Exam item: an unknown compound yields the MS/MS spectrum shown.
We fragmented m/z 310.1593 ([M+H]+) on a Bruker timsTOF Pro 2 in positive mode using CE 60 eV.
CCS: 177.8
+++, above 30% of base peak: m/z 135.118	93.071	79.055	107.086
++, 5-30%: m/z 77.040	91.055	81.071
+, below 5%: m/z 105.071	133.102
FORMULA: C15H23N3O2S
SMILES: Cc1nc(S(=O)(=O)NC23CC4CC(CC(C4)C2)C3)cn1C
NAME: N-(adamantan-1-yl)-1,2-dimethyl-1H-imidazole-4-sulfonamide
